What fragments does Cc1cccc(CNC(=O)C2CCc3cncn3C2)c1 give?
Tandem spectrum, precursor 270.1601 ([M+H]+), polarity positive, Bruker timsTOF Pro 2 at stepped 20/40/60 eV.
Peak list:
<mz_array>77.0390 79.0546 81.0450 94.0653 103.0547 105.0704 109.0764 121.0764 137.0714 149.0716 270.1611</mz_array>
<intensity_array>12 10 7 2 8 69 6 7 11 4 100</intensity_array>
<assignment>"C6H5+" "C6H7+" "C4H5N2+" "C6H8N+" "C8H7+" "C8H9+" "C6H9N2+" "C7H9N2+" "C7H9N2O+" "C8H9N2O+" "C16H20N3O+"</assignment>
Collision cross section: 168.9
